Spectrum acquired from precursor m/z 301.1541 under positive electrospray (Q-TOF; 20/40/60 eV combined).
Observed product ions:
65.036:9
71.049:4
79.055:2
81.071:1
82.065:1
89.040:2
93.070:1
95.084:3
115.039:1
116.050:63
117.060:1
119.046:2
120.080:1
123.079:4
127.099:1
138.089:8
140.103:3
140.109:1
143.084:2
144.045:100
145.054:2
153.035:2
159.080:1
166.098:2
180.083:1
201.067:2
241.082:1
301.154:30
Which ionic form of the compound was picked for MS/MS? [M+H]+
Composition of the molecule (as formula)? C17H20N2O3
Candidate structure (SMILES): O=C(O)CCC1CCCN(C(=O)c2cccc3[nH]ccc23)C1
